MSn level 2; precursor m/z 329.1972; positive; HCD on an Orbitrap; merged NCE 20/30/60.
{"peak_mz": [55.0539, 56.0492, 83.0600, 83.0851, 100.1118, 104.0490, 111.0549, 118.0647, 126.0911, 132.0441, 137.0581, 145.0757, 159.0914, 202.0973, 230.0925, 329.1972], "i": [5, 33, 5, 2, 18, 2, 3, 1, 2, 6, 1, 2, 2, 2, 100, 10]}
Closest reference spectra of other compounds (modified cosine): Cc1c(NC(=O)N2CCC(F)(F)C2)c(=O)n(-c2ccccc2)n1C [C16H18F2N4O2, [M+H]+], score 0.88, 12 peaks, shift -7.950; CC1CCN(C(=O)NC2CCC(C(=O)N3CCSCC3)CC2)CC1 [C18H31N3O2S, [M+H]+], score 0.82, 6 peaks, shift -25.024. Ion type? [M+H]+. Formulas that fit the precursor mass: C18H24N4O2 (0.0 ppm), C10H26ClFN8O (-0.9 ppm), C10H28N6O4S (+2.0 ppm), C11H24N10S (-2.1 ppm), C13H24F4N4O (+4.0 ppm); 16 CHNOPSFCl formulas within 5 ppm. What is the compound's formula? C18H24N4O2. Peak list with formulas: 230.0925 C12H12N3O2+; 100.1118 C6H14N+; 83.0600 C4H7N2+; 56.0492 C3H6N+; 55.0539 C4H7+. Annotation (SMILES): Cc1c(NC(=O)N2CCC(C)CC2)c(=O)n(-c2ccccc2)n1C.
